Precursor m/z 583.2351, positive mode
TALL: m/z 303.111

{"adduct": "[2M+Na]+", "formula": "C14H17FN2O3", "fragments": "303.111 C14H17FN2NaO3+", "instrument": "Bruker timsTOF Pro 2", "collision_energy": "20 eV", "ccs": "227.9"}
